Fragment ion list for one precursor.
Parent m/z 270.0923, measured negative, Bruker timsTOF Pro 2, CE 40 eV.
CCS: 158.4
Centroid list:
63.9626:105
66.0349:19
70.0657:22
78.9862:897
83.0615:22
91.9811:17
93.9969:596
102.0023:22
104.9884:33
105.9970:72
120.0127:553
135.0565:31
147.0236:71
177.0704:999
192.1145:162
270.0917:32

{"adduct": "[M-H]-", "formula": "C11H17N3O3S", "groups": "amide; sulfonamide", "smiles": "O=C(c1cc[nH]c1)N1CCCN(S(C)(=O)=O)CC1", "name": "1-methanesulfonyl-4-(1H-pyrrole-3-carbonyl)-1,4-diazepane"}
